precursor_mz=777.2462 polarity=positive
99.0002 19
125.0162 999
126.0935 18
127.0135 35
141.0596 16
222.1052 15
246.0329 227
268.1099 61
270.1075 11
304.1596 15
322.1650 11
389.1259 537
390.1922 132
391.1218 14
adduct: [2M+H]+
formula: C20H21ClN2O4
diagnostic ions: 125.0162 = chlorobenzyl
rdbe: 11
smiles: CC1CCC(C(=O)O)CN1C(=O)c1ccc(=O)n(Cc2ccccc2Cl)c1
instrument: Bruker timsTOF Pro 2
collision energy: 60 eV
ccs: 266.3
